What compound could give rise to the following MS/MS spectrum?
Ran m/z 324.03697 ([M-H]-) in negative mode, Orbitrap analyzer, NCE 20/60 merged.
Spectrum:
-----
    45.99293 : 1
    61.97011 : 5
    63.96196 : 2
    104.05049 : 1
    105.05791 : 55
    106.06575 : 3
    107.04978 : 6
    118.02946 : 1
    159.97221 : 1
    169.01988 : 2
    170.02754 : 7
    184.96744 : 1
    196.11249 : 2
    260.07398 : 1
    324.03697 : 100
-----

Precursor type [M-H]-; M(neutral) = 324.03697 + 1.0073 = 325.0442 Da.
The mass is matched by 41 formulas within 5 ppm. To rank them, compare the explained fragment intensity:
C14H15NO4S2 0.0 ppm, 97%
C11H13F2NO6S +3.3 ppm, 97%
C8H16N5O3PS2 +3.2 ppm, 96%
C11H16FNO5S2 -3.5 ppm, 96%
Parsimony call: C14H15NO4S2 (0.0 ppm, RDBE 8) beats C11H13F2NO6S, which covers the fragments equally but needs more heteroatom kinds.
Main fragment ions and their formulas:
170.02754 C7H8NO2S-, loss of C7H6O2S
61.97011 NOS-, loss of C14H14O3S
Best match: Cc1ccc(S(=O)(=O)NS(=O)(=O)c2ccc(C)cc2)cc1 [C14H15NO4S2]
